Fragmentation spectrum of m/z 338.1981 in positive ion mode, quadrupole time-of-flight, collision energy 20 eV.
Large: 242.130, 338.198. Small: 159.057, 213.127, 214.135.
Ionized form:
[M+H]+
What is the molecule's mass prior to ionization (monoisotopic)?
337.1903
Give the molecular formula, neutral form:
C19H23N5O
Which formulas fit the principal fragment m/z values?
242.130 C14H16N3O+; 214.135 C13H16N3+
SMILES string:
n1c(C)cc(C)n1CC1CCCN1Cc1cc(=O)n2ccccc2n1
